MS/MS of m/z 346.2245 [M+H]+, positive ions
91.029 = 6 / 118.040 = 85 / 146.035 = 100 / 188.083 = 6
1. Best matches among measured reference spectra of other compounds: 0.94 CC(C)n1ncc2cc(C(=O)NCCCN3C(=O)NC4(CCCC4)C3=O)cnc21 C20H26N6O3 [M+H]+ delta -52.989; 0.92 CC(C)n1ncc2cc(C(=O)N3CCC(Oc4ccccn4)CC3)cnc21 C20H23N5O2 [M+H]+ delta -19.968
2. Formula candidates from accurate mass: C13H30F3N5S (-0.5 ppm), C15H28FN5O3 (-1.1 ppm), C9H29FN9O2P (+1.8 ppm), C18H27N5O2 (+2.2 ppm), C15H28F5N3 (-9.0 ppm); 19 CHNOPSFCl formulas within 10 ppm
3. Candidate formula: C18H27N5O2
4. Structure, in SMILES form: CC(O)CN1CCN(C(=O)c2cnc3c(cnn3C(C)C)c2)C(C)C1
5. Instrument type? Bruker timsTOF Pro 2
6. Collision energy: 60 eV
7. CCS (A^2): 195.2
